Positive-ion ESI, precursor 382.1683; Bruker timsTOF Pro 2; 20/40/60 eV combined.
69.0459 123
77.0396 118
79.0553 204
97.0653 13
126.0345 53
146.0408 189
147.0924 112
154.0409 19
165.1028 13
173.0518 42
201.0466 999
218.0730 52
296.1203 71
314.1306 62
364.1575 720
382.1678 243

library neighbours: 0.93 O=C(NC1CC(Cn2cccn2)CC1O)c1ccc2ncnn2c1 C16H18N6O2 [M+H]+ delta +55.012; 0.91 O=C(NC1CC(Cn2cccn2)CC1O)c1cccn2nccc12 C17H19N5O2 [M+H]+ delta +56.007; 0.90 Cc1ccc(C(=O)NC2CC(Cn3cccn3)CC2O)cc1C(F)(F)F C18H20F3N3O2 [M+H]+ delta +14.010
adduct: [M+H]+
formula: C20H20FN5O2
smiles: c1(F)cc(-c2cncnc2)ccc1C(=O)NC1CC(Cn2cccn2)CC1O
